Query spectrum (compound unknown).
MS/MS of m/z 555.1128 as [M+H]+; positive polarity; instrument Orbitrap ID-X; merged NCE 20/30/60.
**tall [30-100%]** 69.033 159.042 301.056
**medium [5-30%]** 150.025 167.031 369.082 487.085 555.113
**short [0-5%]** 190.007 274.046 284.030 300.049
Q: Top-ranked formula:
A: C27H18F4N4O3S
Q: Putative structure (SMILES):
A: N#Cc1c(Oc2ccc(F)c(NC(=O)Cc3cccc(C(F)(F)F)c3)c2)ccc2nc(NC(=O)C3CC3)sc12
